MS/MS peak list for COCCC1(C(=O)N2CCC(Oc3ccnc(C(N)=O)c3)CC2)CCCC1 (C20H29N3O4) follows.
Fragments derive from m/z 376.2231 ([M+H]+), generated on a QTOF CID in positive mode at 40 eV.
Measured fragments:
| 67.0543 | 3 | <C5H7+>,
| 94.0289 | 2 | <C5H4NO+>,
| 95.0856 | 100 | <C7H11+>,
| 122.0243 | 5 | <C6H4NO2+>,
| 127.1124 | 13 | <C8H15O+>,
| 139.0508 | 6 | <C6H7N2O2+>,
| 152.1068 | 2 | <C9H14NO+>,
| 155.1075 | 4 | <C9H15O2+>,
| 206.1544 | 7 | <C13H20NO+>,
| 344.1969 | 26 | <C19H26N3O3+>
CCS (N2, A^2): 187.4
